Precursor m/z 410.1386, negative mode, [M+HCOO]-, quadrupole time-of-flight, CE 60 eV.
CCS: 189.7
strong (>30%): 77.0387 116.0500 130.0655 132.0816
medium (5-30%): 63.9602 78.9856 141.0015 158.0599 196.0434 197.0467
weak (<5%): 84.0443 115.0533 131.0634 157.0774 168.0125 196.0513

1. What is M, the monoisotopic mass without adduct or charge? 365.1409
2. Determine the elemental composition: C17H23N3O4S
3. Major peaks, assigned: 196.0434 C9H10NO2S-; 141.0015 C6H5O2S-; 132.0816 C9H10N-; 130.0655 C9H8N-; 116.0500 C8H6N-; 78.9856 CH3O2S-; 77.0387 C6H5-
4. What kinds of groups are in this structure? lactam; sulfone; urea; benzene ring
5. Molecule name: 1,1-dioxo-N-[1-(2-oxopyrrolidin-1-yl)propan-2-yl]-2,3,4,5-tetrahydro-1lambda6,4-benzothiazepine-4-carboxamide
6. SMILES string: CC(CN1CCCC1=O)NC(=O)N1CCS(=O)(=O)c2ccccc2C1
